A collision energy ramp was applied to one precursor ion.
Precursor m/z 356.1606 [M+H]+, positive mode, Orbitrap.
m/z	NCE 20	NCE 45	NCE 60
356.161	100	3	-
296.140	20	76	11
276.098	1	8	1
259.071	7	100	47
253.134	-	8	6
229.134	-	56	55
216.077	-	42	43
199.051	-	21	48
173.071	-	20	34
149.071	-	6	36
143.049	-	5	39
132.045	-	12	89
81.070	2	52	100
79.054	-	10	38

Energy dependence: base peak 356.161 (C19H22N3O4+) at low CE -> 81.070 (C6H9+) at high CE.
Major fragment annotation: 296.140 C17H18N3O2+; 259.071 C13H11N2O4+; 216.077 C11H10N3O2+; 199.051 C11H7N2O2+; 173.071 C10H9N2O+; 81.070 C6H9+; 79.054 C6H7+. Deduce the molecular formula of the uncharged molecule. C19H21N3O4. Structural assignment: COC(=O)Cc1cc(=O)n(-c2ccc(C(=O)N3C4CCC3CC4)cc2)[nH]1.
